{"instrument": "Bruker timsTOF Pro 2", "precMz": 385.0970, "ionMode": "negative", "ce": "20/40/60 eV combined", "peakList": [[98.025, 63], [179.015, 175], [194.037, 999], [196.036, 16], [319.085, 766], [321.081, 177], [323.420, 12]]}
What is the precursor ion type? [M+HCOO]-. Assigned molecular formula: C16H18ClFN2O3. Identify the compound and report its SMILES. CC(C)(C(=O)NCCN1C(=O)CCC1=O)c1ccc(Cl)cc1F.
